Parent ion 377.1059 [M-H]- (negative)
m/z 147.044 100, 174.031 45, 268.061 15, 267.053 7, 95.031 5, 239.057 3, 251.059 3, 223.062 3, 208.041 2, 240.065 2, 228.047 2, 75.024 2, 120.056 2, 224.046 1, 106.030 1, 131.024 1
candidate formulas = C14H29Cl2FN2S2 (-0.4 ppm), C20H15FN4O3 (+0.9 ppm), C20H23FO2S2 (+2.2 ppm), C18H12F2N8 (-5.6 ppm); 142 CHNOPSFCl formulas within 10 ppm
formula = C20H15FN4O3
rdbe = 15
groups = amide; benzene ring; pyridine; imidazole; aryl fluoride
name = 2-[(2-fluorophenyl)methoxy]-N-(2-oxo-2,3-dihydro-1H-1,3-benzodiazol-5-yl)pyridine-3-carboxamide
smiles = O=C(Nc1ccc2[nH]c(=O)[nH]c2c1)c1cccnc1OCc1ccccc1F
instrument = Bruker timsTOF Pro 2
collision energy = 40 eV
ccs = 193.0
